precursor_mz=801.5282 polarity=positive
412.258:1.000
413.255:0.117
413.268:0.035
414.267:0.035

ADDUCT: [2M+Na]+
NEUTRAL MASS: 389.2678
FORMULA: C22H35N3O3
RDBE: 7
GROUPS: amide; pyridine
SMILES: C1CC(C(C)C)CCC1CN(CC(=O)NC)C(=O)c1cc(CC)c(=O)n(C)c1
INSTRUMENT: Bruker timsTOF Pro 2
COLLISION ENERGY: 60 eV
